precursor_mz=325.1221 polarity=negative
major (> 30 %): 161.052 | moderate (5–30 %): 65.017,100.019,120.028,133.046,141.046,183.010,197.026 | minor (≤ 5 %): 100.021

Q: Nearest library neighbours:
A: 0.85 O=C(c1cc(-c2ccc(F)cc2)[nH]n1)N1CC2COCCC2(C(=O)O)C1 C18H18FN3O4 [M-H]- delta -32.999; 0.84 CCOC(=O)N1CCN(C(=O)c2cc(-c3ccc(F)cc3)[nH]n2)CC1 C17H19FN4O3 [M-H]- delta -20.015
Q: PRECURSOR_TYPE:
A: [M-H]-
Q: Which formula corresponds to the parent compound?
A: C16H15FN6O
Q: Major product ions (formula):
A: 161.052 C9H6FN2-; 141.046 C9H5N2-
Q: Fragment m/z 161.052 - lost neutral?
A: C7H8N4O
Q: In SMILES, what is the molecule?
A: O=C(NCc1nnc2n1CCC2)c1cc(-c2ccc(F)cc2)[nH]n1
Q: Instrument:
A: Bruker timsTOF Pro 2
Q: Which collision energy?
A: 60 eV
Q: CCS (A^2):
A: 181.5
